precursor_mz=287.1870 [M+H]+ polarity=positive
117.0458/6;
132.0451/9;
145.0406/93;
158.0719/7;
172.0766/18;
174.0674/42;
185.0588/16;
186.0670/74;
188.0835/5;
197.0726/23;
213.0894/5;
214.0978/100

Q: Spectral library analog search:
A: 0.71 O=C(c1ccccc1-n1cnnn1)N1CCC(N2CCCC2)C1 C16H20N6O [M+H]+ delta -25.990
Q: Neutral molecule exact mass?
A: 286.1794
Q: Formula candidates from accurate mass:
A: C16H22N4O (+1.3 ppm), C15H26O5 (+5.9 ppm), C9H19FN10 (+6.7 ppm); 10 CHNOPSFCl formulas within 10 ppm
Q: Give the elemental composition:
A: C16H22N4O
Q: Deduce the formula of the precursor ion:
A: C16H23N4O+
Q: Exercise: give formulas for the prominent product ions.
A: 214.0978 C12H12N3O+; 197.0726 C12H9N2O+; 186.0670 C10H8N3O+; 185.0588 C10H7N3O+; 174.0674 C9H8N3O+; 158.0719 C9H8N3+; 145.0406 C8H5N2O+; 117.0458 C7H5N2+
Q: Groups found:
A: tertiary amine; benzene ring; pyrrolidine; pyrimidine
Q: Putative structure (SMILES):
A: CCN(CC)C1CCN(c2nc3ccccc3c(=O)[nH]2)C1
Q: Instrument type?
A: Bruker timsTOF Pro 2
Q: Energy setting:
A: 40 eV
Q: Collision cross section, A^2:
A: 166.7
